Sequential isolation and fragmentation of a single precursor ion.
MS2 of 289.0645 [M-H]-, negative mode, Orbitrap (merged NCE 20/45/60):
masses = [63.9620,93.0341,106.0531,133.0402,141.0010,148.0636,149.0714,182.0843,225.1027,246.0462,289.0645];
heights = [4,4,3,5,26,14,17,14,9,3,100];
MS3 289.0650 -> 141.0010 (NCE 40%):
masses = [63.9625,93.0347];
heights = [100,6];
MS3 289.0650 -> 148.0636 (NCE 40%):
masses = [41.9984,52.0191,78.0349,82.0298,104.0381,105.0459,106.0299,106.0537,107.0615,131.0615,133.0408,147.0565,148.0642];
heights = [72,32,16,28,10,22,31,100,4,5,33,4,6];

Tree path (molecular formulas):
C14H13N2O3S- -(C8H8N2O)-> C6H5O2S-
C14H13N2O3S- -(C6H5O2S)-> C8H8N2O-
{"formula": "C14H14N2O3S", "smiles": "CC(=O)Nc1ccc(NS(=O)(=O)c2ccccc2)cc1", "name": "N-{4-[(phenylsulfonyl)amino]phenyl}acetamide"}
